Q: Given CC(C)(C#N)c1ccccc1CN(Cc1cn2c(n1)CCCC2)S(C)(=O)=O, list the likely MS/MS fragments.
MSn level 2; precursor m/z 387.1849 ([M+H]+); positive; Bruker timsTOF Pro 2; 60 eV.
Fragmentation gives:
+++, > 30 % at m/z 135.0923.
++, 5–30 % at m/z 120.0685	107.0608.
+, ≤ 5 % at m/z 94.0526	118.0654	108.0813	91.0546	143.0739.
Collision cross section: 189.3
